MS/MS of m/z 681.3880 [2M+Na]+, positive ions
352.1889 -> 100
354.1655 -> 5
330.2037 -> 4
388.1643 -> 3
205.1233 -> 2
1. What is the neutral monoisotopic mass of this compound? 329.1991
2. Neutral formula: C20H27NO3
3. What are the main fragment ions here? 352.1889 C20H27NNaO3+
4. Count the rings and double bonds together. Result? 8
5. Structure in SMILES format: C1OCCC1COc1cc(C)ccc1CNC(=O)CC1C=CCC1
6. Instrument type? Bruker timsTOF Pro 2
7. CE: stepped 20/40/60 eV
8. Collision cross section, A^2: 258.3
